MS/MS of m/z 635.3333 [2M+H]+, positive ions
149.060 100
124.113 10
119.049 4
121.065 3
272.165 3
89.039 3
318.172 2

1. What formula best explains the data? C18H23NO4
2. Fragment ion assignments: 149.060 C9H9O2+, 124.113 C8H14N+, 119.049 C8H7O+
3. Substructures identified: carboxylic acid, amide, methoxy, benzene ring, pyrrolidine
4. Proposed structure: COCc1cccc(C(=O)N2C(C(=O)O)CC3CCCCC32)c1
5. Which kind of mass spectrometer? Bruker timsTOF Pro 2
6. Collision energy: 60 eV
7. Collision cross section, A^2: 249.2
